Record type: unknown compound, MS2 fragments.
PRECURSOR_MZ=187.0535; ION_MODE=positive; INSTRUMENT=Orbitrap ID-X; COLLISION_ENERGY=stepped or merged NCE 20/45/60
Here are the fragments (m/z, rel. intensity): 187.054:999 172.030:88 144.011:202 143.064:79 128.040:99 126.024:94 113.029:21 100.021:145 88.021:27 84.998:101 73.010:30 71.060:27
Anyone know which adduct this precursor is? [M+H]+
Determine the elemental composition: C7H10N2O2S
Connectivity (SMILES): Cc1nc(N(C)C)sc1C(=O)O
